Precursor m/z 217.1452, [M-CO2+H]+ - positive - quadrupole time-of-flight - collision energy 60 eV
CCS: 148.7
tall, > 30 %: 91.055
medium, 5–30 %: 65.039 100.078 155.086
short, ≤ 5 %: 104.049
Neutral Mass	260.1273
Precursor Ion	C12H17N4+
Formula	C13H16N4O2
Smiles	CN(Cc1cn(C)nn1)C(C(=O)O)c1ccccc1
